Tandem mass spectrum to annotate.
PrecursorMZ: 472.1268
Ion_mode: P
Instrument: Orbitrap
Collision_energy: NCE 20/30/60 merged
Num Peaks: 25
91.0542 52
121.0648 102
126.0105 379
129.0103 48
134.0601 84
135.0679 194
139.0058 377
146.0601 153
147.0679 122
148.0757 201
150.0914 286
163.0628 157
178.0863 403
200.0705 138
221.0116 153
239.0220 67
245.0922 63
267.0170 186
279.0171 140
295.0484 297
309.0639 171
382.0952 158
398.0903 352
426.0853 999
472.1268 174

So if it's [M+H]+, the molecule itself is 472.1268 - 1.0073 = 471.1195 Da.
Formula: C23H22ClN3O6, -0.4 ppm, RDBE 14 (one of 168 candidates at 5 ppm).
Annotated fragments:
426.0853 C21H17ClN3O5+, loss of ethanol (C2H6O)
398.0903 C20H17ClN3O4+, loss of C3H6O2 (methyl acetate or propionic acid)
382.0952 C20H17ClN3O3+, loss of C3H6O3
309.0639 C14H14ClN2O4+, loss of C9H9NO2
295.0484 C13H12ClN2O4+, loss of C10H11NO2
267.0170 C11H8ClN2O4+, loss of C12H15NO2
178.0863 C10H12NO2+, loss of C13H11ClN2O4
150.0914 C9H12NO+, loss of C14H11ClN2O5
148.0757 C9H10NO+, loss of C14H13ClN2O5
The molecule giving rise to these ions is Cc1ccc(OC)c(NC(=O)COc2cc(=O)n(-c3ccccc3Cl)nc2C(=O)OCC)c1 (C23H22ClN3O6).
